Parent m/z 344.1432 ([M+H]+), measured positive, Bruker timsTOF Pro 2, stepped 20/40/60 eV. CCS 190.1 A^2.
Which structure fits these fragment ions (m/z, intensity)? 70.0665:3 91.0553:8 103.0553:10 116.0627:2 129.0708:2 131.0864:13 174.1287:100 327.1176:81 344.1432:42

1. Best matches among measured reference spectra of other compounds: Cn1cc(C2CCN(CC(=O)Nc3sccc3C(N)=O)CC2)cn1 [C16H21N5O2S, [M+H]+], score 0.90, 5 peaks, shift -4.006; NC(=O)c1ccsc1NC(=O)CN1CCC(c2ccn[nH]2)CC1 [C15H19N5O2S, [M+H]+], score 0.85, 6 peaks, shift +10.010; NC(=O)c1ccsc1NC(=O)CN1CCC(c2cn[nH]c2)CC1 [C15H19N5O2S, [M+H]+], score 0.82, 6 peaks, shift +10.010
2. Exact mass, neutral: 343.1354
3. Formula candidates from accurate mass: C18H21N3O2S (+1.4 ppm), C13H21F4N3OS (+5.2 ppm), C11H22FN3O8 (-9.2 ppm); 59 CHNOPSFCl formulas within 10 ppm
4. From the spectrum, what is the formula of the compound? C18H21N3O2S
5. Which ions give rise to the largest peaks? 327.1176 C18H19N2O2S+; 174.1287 C12H16N+; 131.0864 C10H11+
6. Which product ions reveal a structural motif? 91.0553 = benzyl/tropylium
7. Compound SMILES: NC(=O)c1ccsc1NC(=O)CN1CCC(c2ccccc2)CC1
8. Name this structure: 2-[2-(4-phenylpiperidin-1-yl)acetamido]thiophene-3-carboxamide
